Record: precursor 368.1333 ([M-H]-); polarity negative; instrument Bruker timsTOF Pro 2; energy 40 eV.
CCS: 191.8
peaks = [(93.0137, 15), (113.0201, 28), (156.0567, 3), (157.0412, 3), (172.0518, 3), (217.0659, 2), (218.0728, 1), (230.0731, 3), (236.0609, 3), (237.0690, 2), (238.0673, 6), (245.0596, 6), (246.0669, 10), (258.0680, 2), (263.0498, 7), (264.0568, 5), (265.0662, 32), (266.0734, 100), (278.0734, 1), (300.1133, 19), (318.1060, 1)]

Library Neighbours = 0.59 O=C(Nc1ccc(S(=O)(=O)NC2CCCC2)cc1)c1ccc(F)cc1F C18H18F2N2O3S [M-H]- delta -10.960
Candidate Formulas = C19H17F2N5O (+1.2 ppm), C19H22F3NOS (+8.6 ppm), C9H20F5N7OS (+9.6 ppm); 82 CHNOPSFCl formulas within 10 ppm
Formula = C19H17F2N5O
Fragments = 156.0567 C9H6N3-; 113.0201 C6H3F2-; 93.0137 C6H2F-
Smiles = c1(C)cccc(-c2nnnn2C2CC2C)c1NC(=O)c1cc(F)ccc1F
